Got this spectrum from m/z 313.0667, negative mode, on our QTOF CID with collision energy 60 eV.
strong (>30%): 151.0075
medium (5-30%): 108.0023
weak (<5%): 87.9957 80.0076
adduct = [M-H]-
candidate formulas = C13H15FN2O4S (+1.0 ppm), C8H19ClN6OS2 (-3.4 ppm), C14H8F2N6O (+3.9 ppm), C19H10F4 (+6.7 ppm); 69 CHNOPSFCl formulas within 10 ppm
formula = C13H15FN2O4S
smiles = CCC1(C)CN(S(=O)(=O)c2cc3oc(=O)[nH]c3cc2F)C1
